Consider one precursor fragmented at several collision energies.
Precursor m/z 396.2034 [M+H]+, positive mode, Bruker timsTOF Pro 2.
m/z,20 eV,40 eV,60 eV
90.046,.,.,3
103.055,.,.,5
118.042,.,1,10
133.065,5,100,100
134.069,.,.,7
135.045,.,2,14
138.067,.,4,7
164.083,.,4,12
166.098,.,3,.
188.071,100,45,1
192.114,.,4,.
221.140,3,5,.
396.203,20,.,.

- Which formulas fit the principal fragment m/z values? 188.071 C11H10NO2+; 164.083 C8H10N3O+; 118.042 C6H4N3+
- What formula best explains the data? C21H25N5O3
- Write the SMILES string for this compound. CCOc1ccnc(N2CCN(Cc3ncc(-c4ccc(OC)cc4)o3)CC2)n1
